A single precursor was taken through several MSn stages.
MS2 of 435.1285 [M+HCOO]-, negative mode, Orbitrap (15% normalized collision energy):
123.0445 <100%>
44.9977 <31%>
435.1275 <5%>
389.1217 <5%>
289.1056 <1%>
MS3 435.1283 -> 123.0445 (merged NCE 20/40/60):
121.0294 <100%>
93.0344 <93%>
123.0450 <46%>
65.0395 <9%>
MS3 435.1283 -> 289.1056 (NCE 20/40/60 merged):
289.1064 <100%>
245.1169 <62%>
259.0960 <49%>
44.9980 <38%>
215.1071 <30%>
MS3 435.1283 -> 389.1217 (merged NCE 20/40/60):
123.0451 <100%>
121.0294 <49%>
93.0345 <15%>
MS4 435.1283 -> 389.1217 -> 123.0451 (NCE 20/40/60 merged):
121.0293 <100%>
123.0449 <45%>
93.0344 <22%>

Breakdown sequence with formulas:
C21H23O10- -(C14H16O8)-> C7H7O2-
C21H23O10- -(CH2O2)-> C20H21O8- -(C13H14O6)-> C7H7O2-
FORMULA: C20H22O8
CLASS: Carbohydrates and carbohydrate conjugates
NP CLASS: Shikimates and Phenylpropanoids; Phenolic acids (C6-C1); Simple phenolic acids
SMILES: O=C(OCC1OC(Oc2ccccc2CO)C(O)C(O)C1O)c1ccccc1
NAME: Populin
